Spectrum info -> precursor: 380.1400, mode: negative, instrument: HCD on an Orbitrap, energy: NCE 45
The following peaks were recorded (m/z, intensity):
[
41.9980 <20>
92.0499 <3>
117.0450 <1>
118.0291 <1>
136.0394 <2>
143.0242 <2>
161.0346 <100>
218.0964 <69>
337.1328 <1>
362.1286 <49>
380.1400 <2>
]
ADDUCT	[M-H]-
CANDIDATE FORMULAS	C16H23N5O4S (+0.5 ppm), C24H19N3O2 (-1.2 ppm), C15H21FN7O2P (-1.5 ppm), C11H26F3N5O2S2 (-1.9 ppm); 48 CHNOPSFCl formulas within 5 ppm
FORMULA	C24H19N3O2
FRAGMENTS	362.1286 C24H16N3O-; 218.0964 C16H12N-; 161.0346 C8H5N2O2-; 41.9980 CNO-
DIAGNOSTIC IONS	41.9980 = cyanate
SMILES	Cc1ccc(-c2cc(C(=O)Nc3ccccc3C(N)=O)c3ccccc3n2)cc1
NAME	N-(2-carbamoylphenyl)-2-(4-methylphenyl)quinoline-4-carboxamide
